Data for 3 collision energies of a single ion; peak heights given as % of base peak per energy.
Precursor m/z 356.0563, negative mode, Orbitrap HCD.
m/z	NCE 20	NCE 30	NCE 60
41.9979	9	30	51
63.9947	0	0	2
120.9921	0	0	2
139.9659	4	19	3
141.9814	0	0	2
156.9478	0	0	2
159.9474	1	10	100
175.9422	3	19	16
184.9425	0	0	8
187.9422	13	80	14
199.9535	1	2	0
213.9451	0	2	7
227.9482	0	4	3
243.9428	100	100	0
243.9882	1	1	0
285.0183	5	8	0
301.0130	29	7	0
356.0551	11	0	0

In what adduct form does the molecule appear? [M-H]-. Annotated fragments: 41.9979 CNO-. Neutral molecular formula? C15H17Cl2N3O3. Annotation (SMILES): CCCCOc1c(Cl)cc(C(=O)Nc2nonc2CC)cc1Cl.
